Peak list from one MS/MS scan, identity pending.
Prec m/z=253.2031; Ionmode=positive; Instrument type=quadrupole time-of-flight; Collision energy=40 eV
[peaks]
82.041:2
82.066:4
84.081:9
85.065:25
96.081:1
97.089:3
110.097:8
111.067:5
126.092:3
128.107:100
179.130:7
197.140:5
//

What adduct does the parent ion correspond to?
[M+H]+
Molecular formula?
C13H24N4O
Resolved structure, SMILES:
CC(O)C1CCN(Cc2ncnn2C(C)(C)C)C1
Identify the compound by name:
1-{1-[(1-tert-butyl-1H-1,2,4-triazol-5-yl)methyl]pyrrolidin-3-yl}ethan-1-ol
